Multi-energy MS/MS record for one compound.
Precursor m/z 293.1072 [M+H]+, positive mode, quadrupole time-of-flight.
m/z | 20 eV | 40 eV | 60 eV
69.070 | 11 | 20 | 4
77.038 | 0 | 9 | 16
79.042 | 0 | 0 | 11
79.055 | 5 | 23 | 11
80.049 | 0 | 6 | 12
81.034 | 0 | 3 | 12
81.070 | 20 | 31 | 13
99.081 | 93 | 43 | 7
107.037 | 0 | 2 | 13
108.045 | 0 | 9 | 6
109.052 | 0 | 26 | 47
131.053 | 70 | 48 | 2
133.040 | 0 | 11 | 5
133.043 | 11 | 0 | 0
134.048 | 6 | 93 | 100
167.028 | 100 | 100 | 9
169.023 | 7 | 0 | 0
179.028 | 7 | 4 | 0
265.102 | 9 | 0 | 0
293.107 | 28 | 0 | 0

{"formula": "C13H16N4O2S", "smiles": "Oc1ccc(-n2nnnc2SCC2CCOCC2)cc1", "name": "4-(5-{[(oxan-4-yl)methyl]sulfanyl}-1H-1,2,3,4-tetrazol-1-yl)phenol"}
